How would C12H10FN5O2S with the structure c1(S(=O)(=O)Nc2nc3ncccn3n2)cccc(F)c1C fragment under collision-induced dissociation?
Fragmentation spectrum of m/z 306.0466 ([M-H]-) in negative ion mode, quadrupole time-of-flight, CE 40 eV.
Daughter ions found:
89.0402; I=11 | 105.0337; I=12 | 109.0461; I=100 | 134.0471; I=14 | 154.9973; I=9 | 173.0081; I=63 | 213.0136; I=9 | 306.0470; I=14
Ion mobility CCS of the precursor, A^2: 164.9
